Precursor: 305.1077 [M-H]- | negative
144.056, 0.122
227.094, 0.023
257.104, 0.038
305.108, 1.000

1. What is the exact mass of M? 306.1150
2. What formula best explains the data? C14H18N4O2S
3. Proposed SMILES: CSCCC(CO)NC(=O)c1cc(-c2ccccn2)n[nH]1
4. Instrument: Orbitrap ID-X
5. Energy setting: 20% (normalized)
